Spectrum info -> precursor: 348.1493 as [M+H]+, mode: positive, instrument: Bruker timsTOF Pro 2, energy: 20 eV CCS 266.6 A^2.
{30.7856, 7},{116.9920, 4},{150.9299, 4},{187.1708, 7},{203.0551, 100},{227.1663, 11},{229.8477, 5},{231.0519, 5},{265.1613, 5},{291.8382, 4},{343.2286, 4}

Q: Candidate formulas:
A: C24H17N3 (-0.6 ppm), C16H21N5O2S (+1.2 ppm), C13H27F2NO3S2 (+5.7 ppm), C20H23ClFNO (-9.2 ppm); 63 CHNOPSFCl formulas within 10 ppm
Q: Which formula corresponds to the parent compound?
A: C16H21N5O2S
Q: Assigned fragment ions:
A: 203.0551 C9H7N4O2+
Q: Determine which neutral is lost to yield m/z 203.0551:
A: C7H15NS
Q: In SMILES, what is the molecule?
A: CSC1CCCCN(C(=O)c2cnn(-c3ccc(=O)[nH]n3)c2C)C1
